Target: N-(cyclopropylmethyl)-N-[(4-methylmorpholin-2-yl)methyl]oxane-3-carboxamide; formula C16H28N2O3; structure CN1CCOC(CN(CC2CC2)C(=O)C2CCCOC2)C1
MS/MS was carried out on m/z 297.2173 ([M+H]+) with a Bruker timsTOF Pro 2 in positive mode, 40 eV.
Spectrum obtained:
Abundant	114.092 [C6H12NO+] 131.119 [C6H15N2O+] 185.166 [C10H21N2O+]
Less abundant	67.054 [C5H7+] 72.081 [C4H10N+] 84.081 [C5H10N+] 85.065 [C5H9O+] 86.096 [C5H12N+] 88.076 [C4H10NO+] 100.076 [C5H10NO+] 112.076 [C6H10NO+] 243.172 [C12H23N2O3+]
Ion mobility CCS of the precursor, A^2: 169.3
